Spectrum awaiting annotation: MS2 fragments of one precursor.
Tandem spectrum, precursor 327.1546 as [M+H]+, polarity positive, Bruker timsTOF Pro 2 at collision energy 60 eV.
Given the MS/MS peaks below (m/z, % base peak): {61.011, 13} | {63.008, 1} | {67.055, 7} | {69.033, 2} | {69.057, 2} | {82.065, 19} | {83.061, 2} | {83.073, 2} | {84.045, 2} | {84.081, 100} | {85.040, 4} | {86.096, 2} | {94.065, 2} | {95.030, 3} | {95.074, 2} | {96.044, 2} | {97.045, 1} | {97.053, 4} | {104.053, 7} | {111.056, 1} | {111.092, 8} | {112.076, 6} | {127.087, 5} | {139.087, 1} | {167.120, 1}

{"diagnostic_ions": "84.081 = tetrahydropyridinium (piperidine type)", "formula": "C16H23FN2O2S", "rdbe": "6", "groups": "amide, primary amine, thioether, benzene ring, piperidine, aryl fluoride", "smiles": "CSCCC(N)C(=O)N1CCC(Oc2ccc(F)cc2)CC1"}
